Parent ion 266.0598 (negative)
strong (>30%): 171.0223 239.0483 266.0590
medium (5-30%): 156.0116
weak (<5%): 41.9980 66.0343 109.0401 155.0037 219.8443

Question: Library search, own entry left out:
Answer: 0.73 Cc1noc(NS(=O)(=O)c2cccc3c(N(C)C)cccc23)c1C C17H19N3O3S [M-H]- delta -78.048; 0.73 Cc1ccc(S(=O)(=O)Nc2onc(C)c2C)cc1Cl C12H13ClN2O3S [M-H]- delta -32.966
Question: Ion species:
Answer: [M-H]-
Question: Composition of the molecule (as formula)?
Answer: C11H13N3O3S
Question: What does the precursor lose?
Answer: CHN (hydrogen cyanide) to 239.0483
Question: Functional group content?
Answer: aniline nitrogen, sulfonamide, benzene ring
Question: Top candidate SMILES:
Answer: Cc1noc(NS(=O)(=O)c2ccc(N)cc2)c1C
Question: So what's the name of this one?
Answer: sulfisoxazole
Question: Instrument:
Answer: Orbitrap ID-X
Question: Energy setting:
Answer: NCE 20
